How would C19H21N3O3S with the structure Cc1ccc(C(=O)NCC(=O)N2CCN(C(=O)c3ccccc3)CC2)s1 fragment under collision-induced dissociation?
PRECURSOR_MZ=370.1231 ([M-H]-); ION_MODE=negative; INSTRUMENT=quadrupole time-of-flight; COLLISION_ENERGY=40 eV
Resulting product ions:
high [> 30 %] at m/z 97.0122, 125.0355, 136.0224, 180.0134, 189.1036.
mid [5–30 %] at m/z 83.0260, 97.0406, 120.0459, 120.9987, 146.0602, 160.0406, 223.0525.
Ion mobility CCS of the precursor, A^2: 189.3
